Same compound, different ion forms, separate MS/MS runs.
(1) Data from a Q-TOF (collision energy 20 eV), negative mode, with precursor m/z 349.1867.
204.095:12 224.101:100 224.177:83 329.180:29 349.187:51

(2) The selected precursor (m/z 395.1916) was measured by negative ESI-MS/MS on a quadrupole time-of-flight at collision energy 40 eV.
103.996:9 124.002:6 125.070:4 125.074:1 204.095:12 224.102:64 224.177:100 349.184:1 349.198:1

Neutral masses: 350.1940 from 349.1867 as [M-H]-; 350.1934 from 395.1916 as [M+HCOO]-.
What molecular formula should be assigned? C15H25F3N4O2. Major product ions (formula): from the [M-H]- precursor, 329.180 C15H23F2N4O2-; 224.177 C12H22N3O-; 204.095 C8H12F2N3O-. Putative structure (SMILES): O=C(NC1CCCCC1)NC1CCN(C(=O)NCC(F)(F)F)CC1.
